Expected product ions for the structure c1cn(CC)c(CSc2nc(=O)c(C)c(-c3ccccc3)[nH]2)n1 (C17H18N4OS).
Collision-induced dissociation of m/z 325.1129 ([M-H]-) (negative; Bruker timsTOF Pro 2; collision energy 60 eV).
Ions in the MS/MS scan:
dominant | 111.0013	215.0286
intermediate | 65.0135	65.9981	118.0401	139.0421	166.0645	183.0567	185.0726	224.0837	296.0713
CCS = 180.9
